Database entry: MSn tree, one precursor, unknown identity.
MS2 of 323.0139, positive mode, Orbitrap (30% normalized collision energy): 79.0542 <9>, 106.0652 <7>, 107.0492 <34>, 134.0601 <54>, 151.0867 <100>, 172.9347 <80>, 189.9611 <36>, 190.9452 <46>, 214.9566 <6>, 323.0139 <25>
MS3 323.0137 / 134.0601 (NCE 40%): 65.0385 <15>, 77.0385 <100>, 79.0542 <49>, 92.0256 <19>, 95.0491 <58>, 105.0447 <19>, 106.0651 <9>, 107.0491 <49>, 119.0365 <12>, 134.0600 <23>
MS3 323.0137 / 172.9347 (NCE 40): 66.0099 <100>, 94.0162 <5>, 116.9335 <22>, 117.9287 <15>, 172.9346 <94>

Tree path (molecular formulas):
C12H12BrN4O2+, minus C4H4BrN3O gives C8H8NO+
C12H12BrN4O2+, minus C8H10N2O gives C4H2BrN2O+
The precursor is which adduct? [M+H]+. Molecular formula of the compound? C12H11BrN4O2. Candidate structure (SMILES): C(=NNC(=O)c1[nH]ncc1Br)c1ccccc1OC.
